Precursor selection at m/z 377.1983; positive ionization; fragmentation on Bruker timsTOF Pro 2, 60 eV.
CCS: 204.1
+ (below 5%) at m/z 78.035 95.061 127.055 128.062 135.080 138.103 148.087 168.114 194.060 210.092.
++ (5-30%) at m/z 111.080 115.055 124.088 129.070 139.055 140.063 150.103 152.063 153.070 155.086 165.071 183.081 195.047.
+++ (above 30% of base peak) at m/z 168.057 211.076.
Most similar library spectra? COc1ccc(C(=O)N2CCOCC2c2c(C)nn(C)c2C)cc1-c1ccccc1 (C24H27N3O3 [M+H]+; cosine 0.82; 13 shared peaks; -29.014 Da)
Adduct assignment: [M+H]+
Candidate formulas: C22H24N4O2 (+2.9 ppm), C11H24N10O5 (-5.6 ppm), C15H31ClF2N2O4 (-8.0 ppm); 67 CHNOPSFCl formulas within 10 ppm
Identify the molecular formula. C22H24N4O2
Interpreted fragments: 211.076 C14H11O2+; 150.103 C8H12N3+; 140.063 C11H8+
The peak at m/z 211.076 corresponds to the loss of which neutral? C8H14N4
Annotation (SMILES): CCc1nc2n(n1)CC(NC(=O)c1ccc(OC)c(-c3ccccc3)c1)CC2
